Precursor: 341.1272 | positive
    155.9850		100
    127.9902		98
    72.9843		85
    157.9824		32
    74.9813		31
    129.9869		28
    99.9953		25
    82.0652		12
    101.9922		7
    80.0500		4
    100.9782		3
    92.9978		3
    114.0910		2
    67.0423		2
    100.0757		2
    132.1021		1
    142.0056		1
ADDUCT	[M+H]+
FORMULA	C16H21ClN2O4
GROUPS	amide; alcohol; methoxy; pyridine; pyrrolidine; aryl chloride
SMILES	COC1CC(CO)N(C(=O)c2cnc(OCC3CC3)c(Cl)c2)C1
NAME	[(2S,4S)-1-[5-chloro-6-(cyclopropylmethoxy)pyridine-3-carbonyl]-4-methoxypyrrolidin-2-yl]methanol
INSTRUMENT	Bruker timsTOF Pro 2
COLLISION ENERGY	60 eV
CCS	185.8
